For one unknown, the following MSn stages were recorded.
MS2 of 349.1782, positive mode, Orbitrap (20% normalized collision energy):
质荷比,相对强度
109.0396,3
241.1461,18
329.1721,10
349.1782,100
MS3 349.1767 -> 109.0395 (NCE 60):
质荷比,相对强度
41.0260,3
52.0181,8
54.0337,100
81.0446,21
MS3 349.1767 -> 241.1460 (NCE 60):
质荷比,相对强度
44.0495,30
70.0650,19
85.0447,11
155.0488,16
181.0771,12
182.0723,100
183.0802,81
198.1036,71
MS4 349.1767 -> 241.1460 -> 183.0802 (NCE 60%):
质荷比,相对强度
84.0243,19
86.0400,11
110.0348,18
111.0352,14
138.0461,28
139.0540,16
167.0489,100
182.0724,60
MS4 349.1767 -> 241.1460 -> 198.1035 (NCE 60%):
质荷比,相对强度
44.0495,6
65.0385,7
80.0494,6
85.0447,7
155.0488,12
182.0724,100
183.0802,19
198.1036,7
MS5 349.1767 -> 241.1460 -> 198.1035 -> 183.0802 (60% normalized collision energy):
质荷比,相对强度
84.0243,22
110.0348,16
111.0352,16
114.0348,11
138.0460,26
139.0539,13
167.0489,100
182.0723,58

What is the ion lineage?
C16H22FN6O2+ -(C11H17FN4O)-> C5H5N2O+
C16H22FN6O2+ -(C5H4N2O)-> C11H18FN4O+ -(C3H8N)-> C8H10FN3O+
C16H22FN6O2+ -(C5H4N2O)-> C11H18FN4O+ -(C2H5N)-> C9H13FN3O+ -(CH3)-> C8H10FN3O+
1. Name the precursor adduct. [M+H]+
2. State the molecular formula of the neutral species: C16H21FN6O2
3. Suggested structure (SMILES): CC(C)c1nc(N2CCN(C(=O)Cn3cccn3)CC2)[nH]c(=O)c1F
4. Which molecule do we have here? 5-fluoro-6-(propan-2-yl)-2-{4-[2-(1H-pyrazol-1-yl)acetyl]piperazin-1-yl}-3,4-dihydropyrimidin-4-one
